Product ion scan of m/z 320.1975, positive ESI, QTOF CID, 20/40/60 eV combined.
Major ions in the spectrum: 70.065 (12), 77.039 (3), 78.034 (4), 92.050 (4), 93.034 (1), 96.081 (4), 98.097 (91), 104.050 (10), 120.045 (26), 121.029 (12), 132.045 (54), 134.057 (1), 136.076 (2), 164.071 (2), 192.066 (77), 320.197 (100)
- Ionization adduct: [M+H]+
- Which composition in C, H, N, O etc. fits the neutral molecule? C17H25N3O3
- Proposed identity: 4-(2-methoxyacetamido)-N-methyl-N-(1-methylpiperidin-3-yl)benzamide
- What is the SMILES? COCC(=O)Nc1ccc(C(=O)N(C)C2CCCN(C)C2)cc1
